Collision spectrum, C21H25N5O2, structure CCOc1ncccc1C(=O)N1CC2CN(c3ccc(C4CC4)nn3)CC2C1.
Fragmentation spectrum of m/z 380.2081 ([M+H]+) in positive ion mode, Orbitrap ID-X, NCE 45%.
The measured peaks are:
122.0236 <23>
122.0600 <5>
140.0342 <9>
150.0548 <62>
168.0655 <3>
231.1605 <100>
259.1916 <21>
352.1765 <16>
380.2081 <4>
